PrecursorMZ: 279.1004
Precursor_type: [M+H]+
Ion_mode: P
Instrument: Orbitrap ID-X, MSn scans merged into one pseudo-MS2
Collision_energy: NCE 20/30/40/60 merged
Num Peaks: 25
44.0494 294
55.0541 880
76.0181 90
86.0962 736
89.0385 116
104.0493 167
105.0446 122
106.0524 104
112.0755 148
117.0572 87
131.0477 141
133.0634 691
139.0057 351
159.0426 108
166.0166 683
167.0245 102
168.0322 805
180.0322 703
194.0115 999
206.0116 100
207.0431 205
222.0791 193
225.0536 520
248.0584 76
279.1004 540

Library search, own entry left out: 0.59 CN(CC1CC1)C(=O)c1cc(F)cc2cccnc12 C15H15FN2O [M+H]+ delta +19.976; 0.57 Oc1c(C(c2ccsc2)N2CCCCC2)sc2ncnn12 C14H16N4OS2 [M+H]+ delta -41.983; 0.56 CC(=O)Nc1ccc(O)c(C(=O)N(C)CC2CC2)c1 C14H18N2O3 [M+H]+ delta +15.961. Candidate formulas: C13H14F4O2 (+0.5 ppm), C13H23ClS2 (+0.6 ppm), C13H15ClN4O (-1.1 ppm), C6H14F4N6S (-2.0 ppm), C5H17Cl2FN8 (-2.2 ppm); 19 CHNOPSFCl formulas within 5 ppm. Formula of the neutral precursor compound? C13H15ClN4O. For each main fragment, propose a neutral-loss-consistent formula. 225.0536 C9H10ClN4O+; 194.0115 C8H5ClN3O+; 168.0322 C7H7ClN3+; 166.0166 C7H5ClN3+; 133.0634 C7H7N3+; 86.0962 C5H12N+; 55.0541 C4H7+; 44.0494 C2H6N+. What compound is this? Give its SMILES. c1cc(Cl)c2cn[nH]c2c1NC(=O)N(C)CC1CC1.
